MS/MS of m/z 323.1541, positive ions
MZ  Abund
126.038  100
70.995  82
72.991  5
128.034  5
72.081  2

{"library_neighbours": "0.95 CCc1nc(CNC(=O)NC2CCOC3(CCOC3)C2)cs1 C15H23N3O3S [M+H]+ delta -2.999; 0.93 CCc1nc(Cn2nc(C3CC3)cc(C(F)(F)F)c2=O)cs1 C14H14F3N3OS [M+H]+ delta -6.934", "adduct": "[M+H]+", "neutral_mass": "322.1463", "formula": "C15H22N4O2S", "fragments": "126.038 C6H8NS+", "smiles": "CCc1nc(CNC(=O)NCC2CC(=O)N(C3CC3)C2)cs1", "instrument": "Bruker timsTOF Pro 2", "collision_energy": "60 eV", "ccs": "169.2"}
